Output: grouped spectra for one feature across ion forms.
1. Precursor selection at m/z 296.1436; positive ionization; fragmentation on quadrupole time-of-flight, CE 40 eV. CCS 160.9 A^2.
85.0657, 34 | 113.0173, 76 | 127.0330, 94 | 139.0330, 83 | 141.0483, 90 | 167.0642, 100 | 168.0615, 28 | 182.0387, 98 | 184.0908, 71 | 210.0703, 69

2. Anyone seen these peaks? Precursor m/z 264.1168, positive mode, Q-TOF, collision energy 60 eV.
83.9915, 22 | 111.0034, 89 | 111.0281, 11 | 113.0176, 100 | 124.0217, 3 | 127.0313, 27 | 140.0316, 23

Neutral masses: 295.1363 from 296.1436 as [M+H]+; 295.1357 from 264.1168 as [M+H-CH3OH]+.
{"formula": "C14H21N3O2S", "fragments": "from the [M+H-CH3OH]+ precursor, 113.0176 C4H5N2S+, 111.0034 C4H3N2S+, 83.9915 C3H2NS+", "name": "2-cyclopropyl-2-methoxy-1-[4-(1,3-thiazol-2-yl)-1,4-diazepan-1-yl]ethan-1-one", "smiles": "COC(C(=O)N1CCCN(c2nccs2)CC1)C1CC1"}
